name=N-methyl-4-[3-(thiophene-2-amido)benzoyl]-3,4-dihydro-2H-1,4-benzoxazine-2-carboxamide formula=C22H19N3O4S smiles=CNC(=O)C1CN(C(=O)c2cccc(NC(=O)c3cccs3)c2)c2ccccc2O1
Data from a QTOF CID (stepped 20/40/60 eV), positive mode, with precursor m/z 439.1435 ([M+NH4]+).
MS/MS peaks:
big peaks (30-100%): 230.0268 [C12H8NO2S+]
mid-size peaks (5-30%): 110.9898 [C5H3OS+], 169.0524, 202.0338 [C11H8NOS+], 422.1150 [C22H20N3O4S+]
small peaks (0-5%): 112.9855, 115.0547, 170.0601, 174.0363 [C10H8NS+], 184.0199 [C11H6NS+], 201.0282 [C10H5N2O3+], 202.0248, 232.0262, 233.0266
